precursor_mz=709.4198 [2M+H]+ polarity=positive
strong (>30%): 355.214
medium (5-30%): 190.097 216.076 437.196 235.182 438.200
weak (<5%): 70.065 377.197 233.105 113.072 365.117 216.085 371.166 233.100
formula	C20H26N4O2
diagnostic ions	70.065 = pyrrolinium (proline/pyrrolidine immonium)
smiles	N#Cc1ccc(OC2CCN(C(=O)NC3CCC4CCCC4C3)C2)nc1
instrument	Bruker timsTOF Pro 2
collision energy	stepped 20/40/60 eV
ccs	269.3
